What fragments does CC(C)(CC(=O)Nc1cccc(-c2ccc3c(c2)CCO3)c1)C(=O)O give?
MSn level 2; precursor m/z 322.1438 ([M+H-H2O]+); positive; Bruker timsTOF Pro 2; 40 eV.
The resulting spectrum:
strong (>30%): 195.081
medium (5-30%): 152.063 165.070 166.077 167.086 177.071 183.082 210.092 212.108 238.087 252.139
weak (<5%): 220.077
